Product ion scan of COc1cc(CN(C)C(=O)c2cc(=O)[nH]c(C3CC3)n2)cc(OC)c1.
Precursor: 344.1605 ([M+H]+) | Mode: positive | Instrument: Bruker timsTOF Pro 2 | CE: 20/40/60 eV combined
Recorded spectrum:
strong (>30%): 151.0759
medium (5-30%): 77.0388 91.0547 121.0654
weak (<5%): 108.0575 344.1611
